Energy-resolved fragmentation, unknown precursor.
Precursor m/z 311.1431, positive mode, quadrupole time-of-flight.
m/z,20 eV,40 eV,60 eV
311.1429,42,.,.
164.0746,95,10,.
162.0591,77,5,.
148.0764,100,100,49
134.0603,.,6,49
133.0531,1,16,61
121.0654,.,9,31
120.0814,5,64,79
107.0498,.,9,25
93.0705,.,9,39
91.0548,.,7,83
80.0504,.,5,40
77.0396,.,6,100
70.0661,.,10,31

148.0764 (C9H10NO+) is most intense at low collision energy but is overtaken by 77.0396 (C6H5+) at high collision energy.
Adduct: [M+H]+
Fragments: 164.0746 C6H14NO2S+; 162.0591 C6H12NO2S+; 148.0764 C9H10NO+; 134.0603 C8H8NO+; 133.0531 C8H7NO+; 121.0654 C8H9O+; 120.0814 C8H10N+; 107.0498 C7H7O+
Formula: C15H22N2O3S
Smiles: Cc1ccc2c(c1)OCCN2S(=O)(=O)CCN1CCCC1
Name: 7-methyl-4-[2-(pyrrolidin-1-yl)ethanesulfonyl]-3,4-dihydro-2H-1,4-benzoxazine
